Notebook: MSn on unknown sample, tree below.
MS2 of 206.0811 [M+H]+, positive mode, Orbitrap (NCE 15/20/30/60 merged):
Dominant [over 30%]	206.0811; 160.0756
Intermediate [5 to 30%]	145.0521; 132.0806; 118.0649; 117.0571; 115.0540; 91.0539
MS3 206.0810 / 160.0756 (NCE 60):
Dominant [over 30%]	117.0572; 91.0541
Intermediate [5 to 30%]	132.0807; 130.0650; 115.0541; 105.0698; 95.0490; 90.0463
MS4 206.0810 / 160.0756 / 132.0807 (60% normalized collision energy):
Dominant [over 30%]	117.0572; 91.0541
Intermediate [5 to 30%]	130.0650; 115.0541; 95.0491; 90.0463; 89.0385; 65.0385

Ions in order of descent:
C11H12NO3+, minus CH2O2 gives C10H10NO+, minus CO gives C9H10N+
- Which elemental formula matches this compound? C11H11NO3
- What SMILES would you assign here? CN1C(=O)CC(C(=O)O)c2ccccc21
